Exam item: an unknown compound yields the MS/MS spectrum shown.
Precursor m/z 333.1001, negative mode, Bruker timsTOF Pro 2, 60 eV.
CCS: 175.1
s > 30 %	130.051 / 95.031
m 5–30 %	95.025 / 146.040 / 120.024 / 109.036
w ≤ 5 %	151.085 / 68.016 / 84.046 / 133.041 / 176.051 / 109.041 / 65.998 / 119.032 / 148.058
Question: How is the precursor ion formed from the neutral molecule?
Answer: [M-H]-
Question: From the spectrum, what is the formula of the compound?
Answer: C15H15FN4O4
Question: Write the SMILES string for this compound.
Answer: O=C(O)C1CN(C(=O)c2cn(Cc3cccc(F)c3)nn2)CCO1
